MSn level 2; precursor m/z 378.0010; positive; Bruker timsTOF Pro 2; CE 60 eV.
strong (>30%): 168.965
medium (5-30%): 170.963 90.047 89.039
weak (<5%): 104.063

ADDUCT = [M+H]+
NEUTRAL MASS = 376.9933
FORMULA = C13H16BrNO5S
PRECURSOR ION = C13H17BrNO5S+
GROUPS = ester, amide, sulfone, methoxy, benzene ring, aryl bromide
SMILES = COC(=O)CCNC(=O)CS(=O)(=O)Cc1cccc(Br)c1
NAME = methyl 3-{2-[(3-bromophenyl)methanesulfonyl]acetamido}propanoate
